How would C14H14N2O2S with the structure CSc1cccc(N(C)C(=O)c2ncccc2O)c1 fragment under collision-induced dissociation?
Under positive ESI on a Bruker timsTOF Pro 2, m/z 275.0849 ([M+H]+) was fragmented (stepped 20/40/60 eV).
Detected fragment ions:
154.069 100 C8H12NS+
94.029 93 C5H4NO+
122.024 43 C6H4NO2+
139.046 37 C7H9NS+
106.066 29 C7H8N+
275.085 25 C14H15N2O2S+
66.034 6 C4H4N+
156.066 5
228.090 5 C13H12N2O2+
93.058 3
67.018 2
141.043 2
Ion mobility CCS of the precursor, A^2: 157.7
